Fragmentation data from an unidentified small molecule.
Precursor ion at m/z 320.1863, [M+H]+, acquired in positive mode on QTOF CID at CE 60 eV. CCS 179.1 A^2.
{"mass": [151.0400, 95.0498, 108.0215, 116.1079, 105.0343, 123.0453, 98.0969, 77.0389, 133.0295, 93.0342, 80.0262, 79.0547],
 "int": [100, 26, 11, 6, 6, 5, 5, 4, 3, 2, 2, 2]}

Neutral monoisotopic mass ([M+H]+): 320.1863 - 1.0073 = 319.1790 Da
Mass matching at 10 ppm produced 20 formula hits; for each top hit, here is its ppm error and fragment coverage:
C18H25NO4 +2.1 ppm, 100%
C16H27F2NOS +2.8 ppm, 85%
C9H24F3N7S +7.6 ppm, 61%
Annotation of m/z 108.0215 as C6H4O2+ requires C18H25NO4; C16H27F2NOS cannot supply it.
Chosen: C18H25NO4. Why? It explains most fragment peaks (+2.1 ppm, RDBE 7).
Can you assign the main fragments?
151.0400 C8H7O3+, loss of C10H19NO
123.0453 C7H7O2+, loss of C11H19NO2
116.1079 C6H14NO+, loss of C12H12O3
108.0215 C6H4O2+, loss of C12H22NO2
105.0343 C7H5O+, loss of C11H21NO3; benzoyl
98.0969 C6H12N+, loss of C12H14O4
95.0498 C6H7O+, loss of C12H19NO3
77.0389 C6H5+, loss of C12H21NO4; phenyl
Annotated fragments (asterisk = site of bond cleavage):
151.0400 *Oc1cc(OC)ccc1C(*)=O
123.0453 *Oc1cc(OC)ccc1*
116.1079 *N1CCC(CO)CC1
105.0343 *c1ccc(OC)cc1*
With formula C18H25NO4, the structure that explains the spectrum is COc1ccc(C(=O)N2CCC(CO)CC2)c(OCC2CC2)c1.
